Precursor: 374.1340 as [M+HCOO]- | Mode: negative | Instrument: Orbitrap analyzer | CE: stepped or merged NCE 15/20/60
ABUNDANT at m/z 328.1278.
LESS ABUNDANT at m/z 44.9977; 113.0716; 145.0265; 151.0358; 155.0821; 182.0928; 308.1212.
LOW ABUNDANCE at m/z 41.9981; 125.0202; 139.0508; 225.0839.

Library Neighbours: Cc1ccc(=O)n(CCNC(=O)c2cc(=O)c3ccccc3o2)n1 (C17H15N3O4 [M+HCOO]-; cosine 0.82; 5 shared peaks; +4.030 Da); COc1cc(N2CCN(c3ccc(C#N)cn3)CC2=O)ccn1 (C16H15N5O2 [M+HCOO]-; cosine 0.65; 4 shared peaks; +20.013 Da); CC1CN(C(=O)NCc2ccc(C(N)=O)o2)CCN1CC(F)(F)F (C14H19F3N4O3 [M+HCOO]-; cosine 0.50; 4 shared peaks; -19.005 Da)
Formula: C15H18F3N3O2
Fragments: 328.1278 C15H17F3N3O2-, 145.0265 C7H4F3-, 113.0716 C5H9N2O-
Groups: amide, primary amine, benzene ring, aryl fluoride
Smiles: c1c(F)c(F)cc(F)c1CC(N)CC(=O)NCC(=O)NC1CC1
